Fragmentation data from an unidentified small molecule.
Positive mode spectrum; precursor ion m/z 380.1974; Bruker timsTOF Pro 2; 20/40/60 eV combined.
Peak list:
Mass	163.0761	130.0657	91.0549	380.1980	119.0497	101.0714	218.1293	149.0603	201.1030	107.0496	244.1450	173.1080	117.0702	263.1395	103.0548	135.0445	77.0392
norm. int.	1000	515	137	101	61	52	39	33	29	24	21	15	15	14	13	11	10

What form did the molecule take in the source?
[M+H]+
State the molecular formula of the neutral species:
C22H25N3O3
Tentative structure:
C(C)N(Cc1ccc2[nH]ccc2c1)C(=O)NC(C)c1ccc2c(c1)OCCO2
